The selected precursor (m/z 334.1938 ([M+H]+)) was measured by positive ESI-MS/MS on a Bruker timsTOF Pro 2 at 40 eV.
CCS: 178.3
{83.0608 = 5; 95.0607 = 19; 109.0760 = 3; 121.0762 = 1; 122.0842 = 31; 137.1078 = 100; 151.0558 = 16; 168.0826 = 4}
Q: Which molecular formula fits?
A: C18H24FN3O2
Q: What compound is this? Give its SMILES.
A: CC(C)(C)c1n[nH]cc1CNCCc1cc(F)cc2c1OCOC2
